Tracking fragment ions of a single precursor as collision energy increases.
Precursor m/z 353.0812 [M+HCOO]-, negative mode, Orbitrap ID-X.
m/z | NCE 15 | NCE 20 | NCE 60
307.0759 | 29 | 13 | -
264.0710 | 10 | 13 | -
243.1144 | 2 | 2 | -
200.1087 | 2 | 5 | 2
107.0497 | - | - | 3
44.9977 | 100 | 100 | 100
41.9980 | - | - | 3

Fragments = 307.0759 C14H15N2O4S-, 264.0710 C13H14NO3S-
Formula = C14H16N2O4S
Smiles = c12ccccc1OC13CCCS(=O)(=O)C1C2NC(=O)N3C
